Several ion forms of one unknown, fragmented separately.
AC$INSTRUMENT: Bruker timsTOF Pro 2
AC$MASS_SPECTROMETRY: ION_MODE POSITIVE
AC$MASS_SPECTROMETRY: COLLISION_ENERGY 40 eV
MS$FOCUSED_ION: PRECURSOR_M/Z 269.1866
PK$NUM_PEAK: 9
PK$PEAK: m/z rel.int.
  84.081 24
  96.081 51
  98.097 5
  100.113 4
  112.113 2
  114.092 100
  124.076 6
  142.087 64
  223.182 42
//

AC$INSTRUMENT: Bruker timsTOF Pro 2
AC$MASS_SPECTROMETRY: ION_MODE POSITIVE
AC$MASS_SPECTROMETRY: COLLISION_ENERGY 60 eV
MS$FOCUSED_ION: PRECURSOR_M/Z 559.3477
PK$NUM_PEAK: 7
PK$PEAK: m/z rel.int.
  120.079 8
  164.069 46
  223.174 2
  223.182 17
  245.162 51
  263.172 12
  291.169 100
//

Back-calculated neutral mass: 268.1793 from 269.1866 as [M+H]+; 268.1792 from 559.3477 as [2M+Na]+.
FORMULA: C14H24N2O3
FRAGMENTS: from the [M+H]+ precursor, 223.182 C13H23N2O+, 142.087 C7H12NO2+, 114.092 C6H12NO+, 96.081 C6H10N+, 84.081 C5H10N+
SMILES: CC1CCN(C(=O)CN2CCCC2(C)C(=O)O)CC1
NAME: 2-methyl-1-[2-(4-methylpiperidin-1-yl)-2-oxoethyl]pyrrolidine-2-carboxylic acid
